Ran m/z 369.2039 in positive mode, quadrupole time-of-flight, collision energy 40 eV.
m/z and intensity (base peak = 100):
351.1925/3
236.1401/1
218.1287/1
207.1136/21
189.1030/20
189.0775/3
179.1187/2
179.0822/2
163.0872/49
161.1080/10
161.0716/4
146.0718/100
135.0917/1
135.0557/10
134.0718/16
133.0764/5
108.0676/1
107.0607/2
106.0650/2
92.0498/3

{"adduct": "[M+H]+", "candidate_formulas": "C16H33O7P (+0.6 ppm), C19H24N6O2 (+1.5 ppm), C15H29FN2O7 (+2.0 ppm), C18H31F3O2S (-8.3 ppm); 54 CHNOPSFCl formulas within 10 ppm", "formula": "C19H24N6O2", "fragments": "207.1136 C11H15N2O2+; 189.1030 C11H13N2O+; 163.0872 C9H11N2O+; 161.1080 C10H13N2+; 146.0718 C8H8N3+; 135.0557 C7H7N2O+; 134.0718 C7H8N3+; 133.0764 C8H9N2+", "groups": "amide; pyridine; pyrazole", "smiles": "CCn1nc2c(c1C(=O)NCc1nnc3ccc(C)cn13)CC(C)OC2C"}
